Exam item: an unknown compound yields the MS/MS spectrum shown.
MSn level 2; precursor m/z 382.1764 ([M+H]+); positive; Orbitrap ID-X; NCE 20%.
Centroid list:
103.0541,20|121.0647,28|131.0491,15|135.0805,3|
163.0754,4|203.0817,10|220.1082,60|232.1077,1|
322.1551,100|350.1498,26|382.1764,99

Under [M+H]+, neutral M equals 382.1764 - 1.0073 = 381.1691 Da.
Exam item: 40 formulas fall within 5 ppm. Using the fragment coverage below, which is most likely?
C21H23N3O4 +0.7 ppm, 100%
C14H23N9O2S -1.1 ppm, 100%
C18H24FN3O5 -2.3 ppm, 100%
Result: C21H23N3O4 (+0.7 ppm, RDBE 12). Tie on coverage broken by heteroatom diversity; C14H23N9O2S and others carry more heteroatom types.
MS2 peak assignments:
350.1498 C20H20N3O3+, loss of methanol (CH4O)
322.1551 C19H20N3O2+, loss of C2H4O2
220.1082 C11H14N3O2+, loss of C10H10O2
121.0647 C8H9O+, loss of C13H15N3O3
103.0541 C8H7+, loss of C13H17N3O4
Name: EiM08-20111; Formula: C21H23N3O4; SMILES: COC(=O)C(Cc1ccccc1)NC(=O)c1cc(C(C)C)nc2onc(C)c12
